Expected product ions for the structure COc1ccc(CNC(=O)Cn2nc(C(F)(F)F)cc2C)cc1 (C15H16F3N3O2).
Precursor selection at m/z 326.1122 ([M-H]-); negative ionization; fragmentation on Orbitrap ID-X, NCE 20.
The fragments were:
m_z <- c(118.0291, 143.0418, 149.0324, 162.0550, 163.0480, 207.0374, 326.1111)
rel <- c(52, 322, 115, 26, 999, 22, 698)
ann <- c("C7H4NO-", "C6H5F2N2-", "C5H4F3N2-", "C9H8NO2-", "C6H6F3N2-", NA, "C15H15F3N3O2-")
